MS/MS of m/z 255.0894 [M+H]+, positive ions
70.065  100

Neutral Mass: 254.0822
Formula: C12H15ClN2O2
Diagnostic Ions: 70.065 = pyrrolinium (proline/pyrrolidine immonium)
Rdbe: 6
Smiles: COc1ccc(Cl)cc1NC(=O)C1CCCN1
Instrument: Orbitrap ID-X
Collision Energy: NCE 30%
